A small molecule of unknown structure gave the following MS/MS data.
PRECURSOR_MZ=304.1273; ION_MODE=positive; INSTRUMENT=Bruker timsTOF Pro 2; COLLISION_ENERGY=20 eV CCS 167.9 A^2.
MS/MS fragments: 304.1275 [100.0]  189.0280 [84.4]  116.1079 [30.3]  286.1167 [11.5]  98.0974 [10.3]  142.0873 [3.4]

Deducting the [M+H]+ adduct from the precursor gives 304.1273 - 1.0073 = 303.1200 Da.
Of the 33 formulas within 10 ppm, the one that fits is C13H16F3N3O2 (+1.9 ppm, RDBE 6).
Explained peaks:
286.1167 C13H15F3N3O+, loss of water (H2O)
189.0280 C7H4F3N2O+, loss of C6H13NO
142.0873 C7H12NO2+, loss of C6H5F3N2
116.1079 C6H14NO+, loss of C7H3F3N2O
98.0974 C6H12N+, loss of C7H5F3N2O2
Pretty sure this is O=C(Nc1ccc(C(F)(F)F)nc1)N1CCCC(O)CC1 - formula checks out as C13H16F3N3O2.
